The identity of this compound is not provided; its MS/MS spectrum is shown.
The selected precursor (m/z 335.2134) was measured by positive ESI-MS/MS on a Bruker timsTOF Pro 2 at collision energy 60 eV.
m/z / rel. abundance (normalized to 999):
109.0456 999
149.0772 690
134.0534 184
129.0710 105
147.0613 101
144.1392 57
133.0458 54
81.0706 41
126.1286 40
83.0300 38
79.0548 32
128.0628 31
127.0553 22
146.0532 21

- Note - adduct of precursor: [M+H]+
- Give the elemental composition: C19H27FN2O2
- Annotation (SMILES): O=C(NC1CCCc2ccc(F)cc21)N1CCCC(CCO)CC1
